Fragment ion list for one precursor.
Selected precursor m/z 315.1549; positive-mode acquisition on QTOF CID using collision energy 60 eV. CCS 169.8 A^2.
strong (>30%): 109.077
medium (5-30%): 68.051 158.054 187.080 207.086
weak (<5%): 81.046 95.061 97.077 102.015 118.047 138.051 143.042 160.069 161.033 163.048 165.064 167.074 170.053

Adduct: [M+H]+. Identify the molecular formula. C13H17F3N6. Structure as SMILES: Cc1nc(CNc2nc(N(C)C)cc(C(F)(F)F)n2)[nH]c1C.
